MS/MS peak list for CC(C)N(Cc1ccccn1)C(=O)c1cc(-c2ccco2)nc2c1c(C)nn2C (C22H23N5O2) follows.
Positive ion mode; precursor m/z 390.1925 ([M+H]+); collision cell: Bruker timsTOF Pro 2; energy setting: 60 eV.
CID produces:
ABUNDANT (30-100%): [212.083 [C12H10N3O+],184.088 [C11H10N3+]]
LESS ABUNDANT (5-30%): [171.057,169.064,116.051 [C8H6N+],143.061 [C9H7N2+],183.080,142.054 [C9H6N2+]]
